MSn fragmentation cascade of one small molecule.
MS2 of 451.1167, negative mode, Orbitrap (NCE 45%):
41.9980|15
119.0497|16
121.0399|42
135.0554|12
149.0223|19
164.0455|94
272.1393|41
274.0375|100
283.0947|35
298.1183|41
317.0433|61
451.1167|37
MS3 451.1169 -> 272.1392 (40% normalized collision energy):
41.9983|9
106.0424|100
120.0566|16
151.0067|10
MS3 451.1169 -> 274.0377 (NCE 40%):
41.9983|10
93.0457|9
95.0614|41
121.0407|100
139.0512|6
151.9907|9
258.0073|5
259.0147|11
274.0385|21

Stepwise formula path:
C23H20ClN4O4- -(C10H11NO2)-> C13H9ClN3O2-
1. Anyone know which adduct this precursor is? [M-H]-
2. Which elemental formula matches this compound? C23H21ClN4O4
3. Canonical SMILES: COc1ccccc1CCNC(=O)c1cn(C)c2c(=O)n(-c3ccc(Cl)cc3)c(=O)[nH]c12
